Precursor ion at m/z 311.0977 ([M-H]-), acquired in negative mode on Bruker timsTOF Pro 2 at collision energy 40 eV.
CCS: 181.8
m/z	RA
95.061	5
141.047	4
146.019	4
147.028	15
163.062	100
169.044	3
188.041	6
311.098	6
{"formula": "C16H16N4OS", "fragments": "188.041 C10H8N2S-; 95.061 C5H7N2-", "groups": "amide, benzene ring, pyrazole, thiazole", "smiles": "Cc1cc(C(=O)Nc2nc(Cc3ccccc3)cs2)n(C)n1"}
